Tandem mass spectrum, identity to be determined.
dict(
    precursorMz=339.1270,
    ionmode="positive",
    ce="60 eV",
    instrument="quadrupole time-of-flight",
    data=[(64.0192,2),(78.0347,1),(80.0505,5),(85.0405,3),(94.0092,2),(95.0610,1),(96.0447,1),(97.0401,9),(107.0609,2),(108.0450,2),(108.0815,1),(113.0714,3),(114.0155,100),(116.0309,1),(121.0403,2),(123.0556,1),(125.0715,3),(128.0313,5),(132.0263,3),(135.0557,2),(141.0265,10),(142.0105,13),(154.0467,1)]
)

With [M+H]+ as the ion type, we get M = 339.1270 - 1.0073 = 338.1197.
Of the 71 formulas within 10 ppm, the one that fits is C15H16F2N4O3 (+2.0 ppm, RDBE 9).
The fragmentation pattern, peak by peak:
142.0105 C6H2F2NO+, loss of C9H15N3O2
141.0265 C6H3F2N2+, loss of C9H14N2O3
125.0715 C6H9N2O+, loss of C9H8F2N2O2
114.0155 C5H2F2N+, loss of C10H15N3O3
97.0401 C4H5N2O+, loss of C11H12F2N2O2
Fragmentation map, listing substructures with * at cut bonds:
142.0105 *C(=O)c1ncc(F)cc1F
125.0715 *C(*)Oc1cnn(CC)c1
114.0155 *c1ncc(F)cc1F
97.0401 *Cn1cc(O*)cn1
Record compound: N-[(3S,4S)-4-[(1-ethyl-1H-pyrazol-4-yl)oxy]oxolan-3-yl]-3,5-difluoropyridine-2-carboxamide [C15H16F2N4O3] C(=O)(NC1COCC1Oc1cnn(CC)c1)c1ncc(F)cc1F
